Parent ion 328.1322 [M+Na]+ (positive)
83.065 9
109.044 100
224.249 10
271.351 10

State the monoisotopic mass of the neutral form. 305.1427
Assigned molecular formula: C17H20FNO3
Assign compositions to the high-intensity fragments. 109.044 C7H6F+
What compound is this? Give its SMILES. O=C(O)C1CCN(C(=O)C2(c3ccc(F)cc3)CCCC2)C1
MS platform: Bruker timsTOF Pro 2
CE: 60 eV
Collision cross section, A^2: 175.9
